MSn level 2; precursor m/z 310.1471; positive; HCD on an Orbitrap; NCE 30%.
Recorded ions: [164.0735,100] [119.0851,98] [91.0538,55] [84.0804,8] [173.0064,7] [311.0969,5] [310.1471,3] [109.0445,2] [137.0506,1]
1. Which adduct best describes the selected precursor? [M+H]+
2. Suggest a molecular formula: C16H23NO3S
3. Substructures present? amide, benzene ring, piperidine
4. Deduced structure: CCC(C(=O)N1CCC(S(C)(=O)=O)CC1)c1ccccc1
